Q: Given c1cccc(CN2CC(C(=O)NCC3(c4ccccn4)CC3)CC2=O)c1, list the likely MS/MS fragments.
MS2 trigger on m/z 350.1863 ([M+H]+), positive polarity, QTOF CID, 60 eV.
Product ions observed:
S (> 30 %)	117.0580,91.0552
M (5–30 %)	132.0814,130.0657
W (≤ 5 %)	90.0471,89.0392
